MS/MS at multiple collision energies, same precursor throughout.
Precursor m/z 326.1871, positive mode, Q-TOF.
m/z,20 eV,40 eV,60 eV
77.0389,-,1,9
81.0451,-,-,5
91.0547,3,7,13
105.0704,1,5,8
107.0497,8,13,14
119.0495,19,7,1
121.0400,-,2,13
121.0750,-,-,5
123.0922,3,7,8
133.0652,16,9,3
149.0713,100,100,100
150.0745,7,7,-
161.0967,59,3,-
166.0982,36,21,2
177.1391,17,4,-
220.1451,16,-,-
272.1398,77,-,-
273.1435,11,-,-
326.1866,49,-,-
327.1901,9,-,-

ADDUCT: [M+H]+
FRAGMENTS: 272.1398 C15H18N3O2+, 166.0982 C8H12N3O+, 161.0967 C11H13O+, 149.0713 C8H9N2O+, 133.0652 C9H9O+, 121.0400 C6H5N2O+, 119.0495 C8H7O+, 107.0497 C7H7O+
FORMULA: C19H23N3O2
SMILES: O=C(NCc1ccccc1OCC1CC1)c1cnn2c1CCCC2
